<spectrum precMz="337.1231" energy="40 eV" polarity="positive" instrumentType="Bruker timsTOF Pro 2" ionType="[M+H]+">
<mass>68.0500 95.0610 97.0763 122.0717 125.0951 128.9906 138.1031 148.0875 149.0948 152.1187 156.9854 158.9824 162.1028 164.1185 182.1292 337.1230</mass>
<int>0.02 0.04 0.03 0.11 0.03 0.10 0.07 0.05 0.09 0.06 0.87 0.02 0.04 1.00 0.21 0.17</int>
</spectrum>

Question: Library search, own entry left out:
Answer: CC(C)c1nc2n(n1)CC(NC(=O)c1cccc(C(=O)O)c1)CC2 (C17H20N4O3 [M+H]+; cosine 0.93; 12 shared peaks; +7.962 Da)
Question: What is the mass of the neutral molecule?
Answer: 336.1153
Question: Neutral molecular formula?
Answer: C16H18ClFN4O
Question: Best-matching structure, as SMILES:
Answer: CC(C)c1nc2n(n1)CC(NC(=O)c1cc(F)cc(Cl)c1)CC2
